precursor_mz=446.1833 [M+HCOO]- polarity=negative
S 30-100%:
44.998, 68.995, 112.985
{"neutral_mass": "401.1852", "formula": "C23H23N5O2", "precursor_ion": "C24H24N5O4-", "rdbe": "15", "smiles": "Cn1c2cc(C(=O)N3CCC(c4ccc5cccnc5n4)CC3)ccc2c(=O)n1C", "instrument": "Orbitrap ID-X", "collision_energy": "merged NCE 15/20/60"}
